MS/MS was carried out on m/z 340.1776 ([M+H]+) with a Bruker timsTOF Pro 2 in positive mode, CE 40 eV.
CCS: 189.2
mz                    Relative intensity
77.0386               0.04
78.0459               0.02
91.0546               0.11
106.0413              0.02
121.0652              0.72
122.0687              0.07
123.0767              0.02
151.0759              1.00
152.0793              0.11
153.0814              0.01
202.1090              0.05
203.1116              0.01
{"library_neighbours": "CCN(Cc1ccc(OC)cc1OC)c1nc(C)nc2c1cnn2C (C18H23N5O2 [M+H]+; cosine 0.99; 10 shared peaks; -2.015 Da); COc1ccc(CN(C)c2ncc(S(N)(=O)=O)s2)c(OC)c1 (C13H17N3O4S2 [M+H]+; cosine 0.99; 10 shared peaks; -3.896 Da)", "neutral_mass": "339.1695", "candidate_formulas": "C15H22FN5O3 (-1.0 ppm), C18H21N5O2 (+2.4 ppm), C10H22F5N5O2 (+2.8 ppm), C14H27ClFN3O3 (-6.4 ppm), C11H26N5O5P (+9.3 ppm); 33 CHNOPSFCl formulas within 10 ppm", "formula": "C18H21N5O2", "fragments": "202.1090 C10H12N5+; 151.0759 C9H11O2+; 121.0652 C8H9O+; 91.0546 C7H7+; 77.0386 C6H5+", "diagnostic_ions": "121.0652 = methoxybenzyl, 91.0546 = benzyl/tropylium, 77.0386 = phenyl", "groups": "methoxy; benzene ring; pyrazole", "smiles": "COc1ccc(CNc2cncc(-n3nc(C)cc3C)n2)c(OC)c1", "name": "N-[(2,4-dimethoxyphenyl)methyl]-6-(3,5-dimethyl-1H-pyrazol-1-yl)pyrazin-2-amine"}
